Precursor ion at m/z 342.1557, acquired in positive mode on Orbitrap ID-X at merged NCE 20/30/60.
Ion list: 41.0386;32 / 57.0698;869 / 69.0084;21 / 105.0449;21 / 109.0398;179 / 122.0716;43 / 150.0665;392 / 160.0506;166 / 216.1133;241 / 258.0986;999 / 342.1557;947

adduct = [M+H]+
formula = C17H19N5O3
smiles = c1coc(-c2cc(NC(=O)C(C)(C)C)n(-c3nc(=O)cc(C)[nH]3)n2)c1
name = N-(3-(furan-2-yl)-1-(4-methyl-6-oxo-1,6-dihydropyrimidin-2-yl)-1H-pyrazol-5-yl)pivalamide
